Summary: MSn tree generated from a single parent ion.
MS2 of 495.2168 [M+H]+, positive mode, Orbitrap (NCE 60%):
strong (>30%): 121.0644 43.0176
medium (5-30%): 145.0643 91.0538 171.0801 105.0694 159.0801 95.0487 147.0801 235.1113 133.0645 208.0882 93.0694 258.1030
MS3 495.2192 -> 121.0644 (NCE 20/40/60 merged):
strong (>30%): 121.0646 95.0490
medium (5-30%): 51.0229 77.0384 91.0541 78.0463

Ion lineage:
C26H33F2O7+ -(C18H24F2O6)-> C8H9O+
formula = C26H32F2O7
smiles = CC(=O)OCC(=O)C12OC(C)(C)OC1CC1C3CC(F)C4=CC(=O)C=CC4(C)C3(F)C(O)CC12C
name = fluocinonide
